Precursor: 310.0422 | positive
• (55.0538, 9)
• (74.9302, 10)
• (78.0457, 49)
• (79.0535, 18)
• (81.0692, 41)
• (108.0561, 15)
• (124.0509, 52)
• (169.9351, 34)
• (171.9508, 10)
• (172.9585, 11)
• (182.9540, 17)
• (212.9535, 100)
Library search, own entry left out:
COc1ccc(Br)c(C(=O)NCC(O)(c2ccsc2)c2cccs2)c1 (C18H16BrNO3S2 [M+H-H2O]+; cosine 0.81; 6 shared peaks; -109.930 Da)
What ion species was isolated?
[M+H-H2O]+
What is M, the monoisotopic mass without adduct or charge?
327.0470
Formula:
C14H18BrNO3
Write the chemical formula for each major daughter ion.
212.9535 C8H6BrO2+; 172.9585 C6H6BrO+; 169.9351 C6H3BrO+; 124.0509 C7H8O2+; 108.0561 C7H8O+; 81.0692 C6H9+; 79.0535 C6H7+; 78.0457 C6H6+
Structure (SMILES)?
COc1ccc(Br)c(C(=O)NCC2(O)CCCC2)c1
MS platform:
Orbitrap ID-X
Which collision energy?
NCE 60%
